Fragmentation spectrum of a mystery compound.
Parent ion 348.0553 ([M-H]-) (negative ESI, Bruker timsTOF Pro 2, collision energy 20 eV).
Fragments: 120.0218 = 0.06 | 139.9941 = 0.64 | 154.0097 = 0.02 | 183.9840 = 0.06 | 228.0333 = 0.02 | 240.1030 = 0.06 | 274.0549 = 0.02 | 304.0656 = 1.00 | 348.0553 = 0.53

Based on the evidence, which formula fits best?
C16H15NO6S
Can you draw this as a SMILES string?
COc1ccc2c(c1)N(S(=O)(=O)c1ccc(C(=O)O)cc1)CCO2
Proposed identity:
4-[(6-methoxy-3,4-dihydro-2H-1,4-benzoxazin-4-yl)sulfonyl]benzoic acid
